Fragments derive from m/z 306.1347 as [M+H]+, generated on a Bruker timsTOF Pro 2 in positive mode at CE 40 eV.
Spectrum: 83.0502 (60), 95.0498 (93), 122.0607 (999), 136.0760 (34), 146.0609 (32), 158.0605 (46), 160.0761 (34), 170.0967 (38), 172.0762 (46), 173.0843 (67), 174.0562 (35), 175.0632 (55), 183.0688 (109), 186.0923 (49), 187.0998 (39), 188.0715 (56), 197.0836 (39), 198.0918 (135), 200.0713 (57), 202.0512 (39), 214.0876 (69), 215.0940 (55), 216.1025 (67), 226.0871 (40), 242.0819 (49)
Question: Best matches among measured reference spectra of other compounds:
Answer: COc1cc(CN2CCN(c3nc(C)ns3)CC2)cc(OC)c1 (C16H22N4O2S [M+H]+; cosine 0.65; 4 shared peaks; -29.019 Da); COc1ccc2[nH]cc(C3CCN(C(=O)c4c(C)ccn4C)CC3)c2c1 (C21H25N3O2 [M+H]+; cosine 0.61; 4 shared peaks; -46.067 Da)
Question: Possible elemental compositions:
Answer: C9H16F5N5O (-0.3 ppm), C9H19N7O3S (+1.4 ppm), C16H19NO5 (+3.6 ppm), C10H20N5O4P (+7.0 ppm), C17H20FNOS (+8.1 ppm); 30 CHNOPSFCl formulas within 10 ppm
Question: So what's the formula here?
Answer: C16H19NO5
Question: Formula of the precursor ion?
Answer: C16H20NO5+
Question: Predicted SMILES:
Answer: Cc1cc(NC(=O)C23CC(C(=O)O)(C2)C3)ccc1OCCO
